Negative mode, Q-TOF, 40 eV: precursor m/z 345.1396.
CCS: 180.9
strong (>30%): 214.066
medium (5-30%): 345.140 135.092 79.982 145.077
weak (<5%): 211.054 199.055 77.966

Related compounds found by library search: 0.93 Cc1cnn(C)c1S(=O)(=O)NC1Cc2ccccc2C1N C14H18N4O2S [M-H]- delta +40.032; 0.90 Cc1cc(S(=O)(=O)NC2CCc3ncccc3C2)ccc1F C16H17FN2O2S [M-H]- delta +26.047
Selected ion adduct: [M-H]-
What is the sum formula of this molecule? C17H22N4O2S
Write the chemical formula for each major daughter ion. 211.054 C9H11N2O2S-; 199.055 C8H11N2O2S-; 145.077 C9H9N2-; 135.092 C8H11N2-; 79.982 H2NO2S-
Notes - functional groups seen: primary amine; sulfonamide; benzene ring; pyrazole
Assigned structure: Cn1nc2c(c1S(=O)(=O)NC1Cc3ccccc3C1N)CCCC2
Give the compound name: N-[(1R,2R)-1-amino-2,3-dihydro-1H-inden-2-yl]-2-methyl-4,5,6,7-tetrahydro-2H-indazole-3-sulfonamide
